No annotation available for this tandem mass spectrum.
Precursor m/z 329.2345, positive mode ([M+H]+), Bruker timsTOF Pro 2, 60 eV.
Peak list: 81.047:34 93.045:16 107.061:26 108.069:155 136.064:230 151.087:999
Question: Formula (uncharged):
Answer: C19H28N4O
Question: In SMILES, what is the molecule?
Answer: CC(C)c1cc(C(=O)NC(C)C(c2ccccc2)N(C)C)nn1C
